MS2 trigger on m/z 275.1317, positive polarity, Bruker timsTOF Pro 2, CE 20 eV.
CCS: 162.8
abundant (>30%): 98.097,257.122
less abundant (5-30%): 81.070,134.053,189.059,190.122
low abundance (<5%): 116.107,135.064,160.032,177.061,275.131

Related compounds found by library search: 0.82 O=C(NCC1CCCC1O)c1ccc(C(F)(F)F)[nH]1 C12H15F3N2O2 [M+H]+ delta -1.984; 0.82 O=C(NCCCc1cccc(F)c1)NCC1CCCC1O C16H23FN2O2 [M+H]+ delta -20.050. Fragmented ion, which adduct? [M+H]+. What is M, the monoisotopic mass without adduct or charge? 274.1241. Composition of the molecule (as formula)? C11H16F2N4O2. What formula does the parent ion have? C11H17F2N4O2+. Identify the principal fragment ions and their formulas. 257.122 C11H15F2N4O+; 189.059 C6H7F2N4O+; 98.097 C6H12N+. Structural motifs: alcohol, urea, pyrazole. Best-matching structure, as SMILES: O=C(NCC1CCCC1O)Nc1cnn(C(F)F)c1.
